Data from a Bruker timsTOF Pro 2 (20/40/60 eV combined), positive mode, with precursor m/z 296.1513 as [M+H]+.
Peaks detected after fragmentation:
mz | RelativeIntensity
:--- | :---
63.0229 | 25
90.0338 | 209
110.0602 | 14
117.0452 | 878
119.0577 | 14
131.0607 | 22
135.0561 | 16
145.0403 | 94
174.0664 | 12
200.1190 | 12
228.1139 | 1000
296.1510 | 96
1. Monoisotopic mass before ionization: 295.1433
2. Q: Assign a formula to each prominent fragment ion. 228.1139 C13H14N3O+, 117.0452 C7H5N2+, 90.0338 C6H4N+
3. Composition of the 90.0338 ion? C6H4N+
4. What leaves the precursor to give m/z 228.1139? C3H4N2
5. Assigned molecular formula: C16H17N5O
6. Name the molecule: 2-methyl-6-{2-[(1H-pyrazol-1-yl)methyl]pyrrolidine-1-carbonyl}pyridine-3-carbonitrile
7. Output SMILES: Cc1nc(C(=O)N2CCCC2Cn2cccn2)ccc1C#N
